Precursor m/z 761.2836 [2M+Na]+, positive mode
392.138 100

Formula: C23H19N3O2
Instrument: Bruker timsTOF Pro 2
Energy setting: 40 eV
CCS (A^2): 257.1
